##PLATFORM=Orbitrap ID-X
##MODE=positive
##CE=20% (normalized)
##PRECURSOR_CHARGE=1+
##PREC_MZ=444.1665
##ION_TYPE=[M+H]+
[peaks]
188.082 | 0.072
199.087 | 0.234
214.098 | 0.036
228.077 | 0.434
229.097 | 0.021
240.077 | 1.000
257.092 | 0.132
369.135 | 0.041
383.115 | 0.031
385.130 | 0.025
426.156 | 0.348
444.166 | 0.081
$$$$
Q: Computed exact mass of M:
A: 443.1594
Q: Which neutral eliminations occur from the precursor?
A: H2O (water) to 426.156
Q: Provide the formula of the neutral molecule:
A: C24H21N5O4
Q: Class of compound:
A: Benzodiazines
Q: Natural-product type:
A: Alkaloids; Anthranilic acid alkaloids; Quinazoline alkaloids
Q: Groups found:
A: lactam, secondary amine, benzene ring, pyrimidine
Q: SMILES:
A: CC1NC2N(C1=O)c1ccccc1C21CC2C(=O)N(C)C(O1)c1nc3ccccc3c(=O)n12
Q: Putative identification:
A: Cottoquinazoline F
Q: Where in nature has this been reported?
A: Aspergillus fischeri
